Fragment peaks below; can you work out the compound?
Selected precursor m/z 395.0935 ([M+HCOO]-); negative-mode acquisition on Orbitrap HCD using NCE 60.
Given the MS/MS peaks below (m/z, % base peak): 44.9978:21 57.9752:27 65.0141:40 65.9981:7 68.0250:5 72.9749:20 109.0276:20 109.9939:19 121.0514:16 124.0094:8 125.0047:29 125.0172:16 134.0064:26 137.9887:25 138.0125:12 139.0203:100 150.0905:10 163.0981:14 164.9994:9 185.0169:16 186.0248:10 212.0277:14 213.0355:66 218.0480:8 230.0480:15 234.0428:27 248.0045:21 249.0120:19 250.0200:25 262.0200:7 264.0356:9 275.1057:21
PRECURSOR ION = C17H20ClN4O3S-
FORMULA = C16H19ClN4OS
GROUPS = amide, thioether, benzene ring, pyrimidine, aryl chloride
SMILES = n1cnc(SCC(=O)NCCC)cc1NCc1ccc(Cl)cc1
